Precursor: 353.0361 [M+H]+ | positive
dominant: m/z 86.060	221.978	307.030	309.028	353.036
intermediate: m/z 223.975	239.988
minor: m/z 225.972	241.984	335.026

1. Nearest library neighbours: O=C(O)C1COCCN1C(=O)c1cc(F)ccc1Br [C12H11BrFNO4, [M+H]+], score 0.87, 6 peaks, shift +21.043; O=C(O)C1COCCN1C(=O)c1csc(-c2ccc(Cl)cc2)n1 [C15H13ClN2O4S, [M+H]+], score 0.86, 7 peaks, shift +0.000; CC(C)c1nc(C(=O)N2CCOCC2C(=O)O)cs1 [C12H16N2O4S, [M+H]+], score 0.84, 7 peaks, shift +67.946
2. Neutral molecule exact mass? 352.0285
3. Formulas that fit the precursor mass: C15H13ClN2O4S (+1.0 ppm), C9H17FO9S2 (-2.8 ppm), C11H11F3N4O2S2 (+3.6 ppm), C15H14Cl2N4S (-8.0 ppm); 151 CHNOPSFCl formulas within 10 ppm
4. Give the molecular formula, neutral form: C15H13ClN2O4S
5. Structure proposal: O=C(O)C1COCCN1C(=O)c1csc(-c2cccc(Cl)c2)n1
6. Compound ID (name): 4-[2-(3-chlorophenyl)-1,3-thiazole-4-carbonyl]morpholine-3-carboxylic acid
7. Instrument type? Bruker timsTOF Pro 2
8. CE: 20 eV
9. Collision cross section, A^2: 178.9
